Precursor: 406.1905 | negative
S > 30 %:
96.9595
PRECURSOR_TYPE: [M+Cl]-
Formula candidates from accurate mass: C21H29N3O3 (+0.6 ppm), C15H35Cl2N5O (-2.1 ppm), C11H30FN9O2S (-4.4 ppm); 21 CHNOPSFCl formulas within 5 ppm
Formula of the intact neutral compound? C21H29N3O3
MS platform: Orbitrap ID-X
Energy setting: NCE 60
